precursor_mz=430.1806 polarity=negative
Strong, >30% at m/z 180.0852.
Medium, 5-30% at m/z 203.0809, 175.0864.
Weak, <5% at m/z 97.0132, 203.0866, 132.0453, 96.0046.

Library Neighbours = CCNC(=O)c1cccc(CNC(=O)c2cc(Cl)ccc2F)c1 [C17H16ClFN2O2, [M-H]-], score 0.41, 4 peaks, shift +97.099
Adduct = [M+HCOO]-
Candidate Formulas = C21H27N3O2S (0.0 ppm), C20H29ClFNO3 (+1.0 ppm), C17H28F4NO2P (+7.8 ppm), C14H27F3N5O2P (-7.9 ppm); 72 CHNOPSFCl formulas within 10 ppm
Formula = C21H27N3O2S
Smiles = CCNC(=O)c1cccc(CNC(=O)c2ccc(CN3CCCCC3)s2)c1
Instrument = Bruker timsTOF Pro 2
Collision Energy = 60 eV
Ccs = 215.4
